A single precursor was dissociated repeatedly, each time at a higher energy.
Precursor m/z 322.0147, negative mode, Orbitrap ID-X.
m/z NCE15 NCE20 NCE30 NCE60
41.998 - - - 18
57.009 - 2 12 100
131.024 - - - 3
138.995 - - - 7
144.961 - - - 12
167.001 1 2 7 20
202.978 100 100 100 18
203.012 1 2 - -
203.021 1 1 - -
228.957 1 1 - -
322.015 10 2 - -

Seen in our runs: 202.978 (C7H5Cl2N2O-) tops the low-energy scan, 57.009 (CHN2O-) tops the high-energy scan.
ADDUCT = [M-H]-
FRAGMENTS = 202.978 C7H5Cl2N2O-; 57.009 CHN2O-; 41.998 CNO-
FORMULA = C14H11Cl2N3O2
SMILES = O=C(NNC(=O)c1ccc(Cl)cc1Cl)Nc1ccccc1
NAME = 2-(2,4-dichlorobenzoyl)-N-phenylhydrazinecarboxamide
